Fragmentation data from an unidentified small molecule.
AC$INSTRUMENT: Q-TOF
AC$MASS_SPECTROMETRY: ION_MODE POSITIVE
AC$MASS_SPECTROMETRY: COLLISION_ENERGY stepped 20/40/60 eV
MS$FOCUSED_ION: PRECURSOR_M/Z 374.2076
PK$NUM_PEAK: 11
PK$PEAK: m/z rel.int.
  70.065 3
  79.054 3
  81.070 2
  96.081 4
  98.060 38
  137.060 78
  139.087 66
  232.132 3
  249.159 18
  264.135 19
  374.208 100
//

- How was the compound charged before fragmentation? [M+H]+
- State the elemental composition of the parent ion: C20H28N3O4+
- Give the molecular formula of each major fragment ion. 264.135 C13H18N3O3+, 249.159 C14H21N2O2+, 139.087 C7H11N2O+, 137.060 C8H9O2+, 98.060 C5H8NO+
- Which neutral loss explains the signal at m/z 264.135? C7H10O
- What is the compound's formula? C20H27N3O4
- How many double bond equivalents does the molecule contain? 9
- Contained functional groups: amide, lactam, piperidine, piperazine, furan
- Name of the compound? (6R)-6-[5-(5-ethyl-4-methylfuran-2-carbonyl)-2,5-diazabicyclo[2.2.2]octane-2-carbonyl]piperidin-2-one
- Resolved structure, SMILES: CCc1oc(C(=O)N2CC3CCC2CN3C(=O)C2CCCC(=O)N2)cc1C
